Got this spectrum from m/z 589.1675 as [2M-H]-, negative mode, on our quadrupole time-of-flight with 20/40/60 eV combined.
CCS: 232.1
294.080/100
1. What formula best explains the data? C14H17NO4S
2. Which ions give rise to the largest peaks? 294.080 C14H16NO4S-
